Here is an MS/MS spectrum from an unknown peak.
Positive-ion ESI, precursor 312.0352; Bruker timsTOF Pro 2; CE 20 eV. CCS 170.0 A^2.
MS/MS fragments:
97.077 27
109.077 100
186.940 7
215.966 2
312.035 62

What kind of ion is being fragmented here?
[M+H]+
Exact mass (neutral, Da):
311.0269
Formula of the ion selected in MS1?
C12H15BrN3O2+
Major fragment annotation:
186.940 C6H4BrO2+, 109.077 C6H9N2+, 97.077 C5H9N2+
Which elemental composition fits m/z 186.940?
C6H4BrO2+
Predicted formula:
C12H14BrN3O2
Unsaturation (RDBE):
7
Does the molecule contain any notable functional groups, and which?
amide; furan; pyrazole; aryl bromide
Write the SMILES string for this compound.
Cc1cc(Br)oc1C(=O)NCc1cnn(C)c1C
Molecule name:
5-bromo-N-[(1,5-dimethyl-1H-pyrazol-4-yl)methyl]-3-methylfuran-2-carboxamide
